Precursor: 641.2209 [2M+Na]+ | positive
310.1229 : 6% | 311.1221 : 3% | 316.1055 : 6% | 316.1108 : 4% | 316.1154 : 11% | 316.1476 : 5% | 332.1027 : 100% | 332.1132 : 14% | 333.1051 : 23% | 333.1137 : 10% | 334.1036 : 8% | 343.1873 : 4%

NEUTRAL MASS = 309.1147
FORMULA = C14H19N3O3S
RDBE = 7
INSTRUMENT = Bruker timsTOF Pro 2
COLLISION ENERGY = 20 eV
